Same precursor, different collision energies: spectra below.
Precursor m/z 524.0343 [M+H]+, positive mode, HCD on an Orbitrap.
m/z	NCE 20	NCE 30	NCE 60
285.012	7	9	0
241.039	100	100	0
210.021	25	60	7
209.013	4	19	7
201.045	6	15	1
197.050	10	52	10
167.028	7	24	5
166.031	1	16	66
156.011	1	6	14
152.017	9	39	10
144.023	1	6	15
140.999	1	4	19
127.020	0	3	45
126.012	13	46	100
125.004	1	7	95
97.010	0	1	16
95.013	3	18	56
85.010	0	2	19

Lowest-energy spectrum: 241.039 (C8H9N4O3S+) on top. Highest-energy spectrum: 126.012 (C4H4N3S+) on top.
{"fragments": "241.039 C8H9N4O3S+; 210.021 C9H8NO3S+; 209.013 C7H5N4O2S+; 197.050 C7H9N4OS+; 167.028 C7H7N2OS+; 156.011 C6H6NO2S+; 152.017 C7H6NOS+; 144.023 C4H6N3OS+", "formula": "C19H17N5O7S3", "name": "Ceftiofur", "smiles": "CON=C(C(=O)NC1C(=O)N2C(C(=O)O)=C(CSC(=O)c3ccco3)CSC12)c1csc(N)n1"}
